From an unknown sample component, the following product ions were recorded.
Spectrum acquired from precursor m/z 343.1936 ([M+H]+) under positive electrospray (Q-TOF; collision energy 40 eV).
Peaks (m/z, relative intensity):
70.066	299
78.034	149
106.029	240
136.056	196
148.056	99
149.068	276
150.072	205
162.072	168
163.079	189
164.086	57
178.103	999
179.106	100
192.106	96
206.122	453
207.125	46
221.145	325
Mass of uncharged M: 342.1856. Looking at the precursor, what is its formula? C19H24FN4O+. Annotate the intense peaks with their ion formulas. 221.145 C13H18FN2+, 206.122 C12H15FN2+, 178.103 C11H13FN+. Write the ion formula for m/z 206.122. C12H15FN2+. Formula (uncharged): C19H23FN4O. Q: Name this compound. N-{1-[5-fluoro-2-(4-methylpiperazin-1-yl)phenyl]ethyl}pyridine-2-carboxamide. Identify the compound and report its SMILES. CC(NC(=O)c1ccccn1)c1cc(F)ccc1N1CCN(C)CC1.
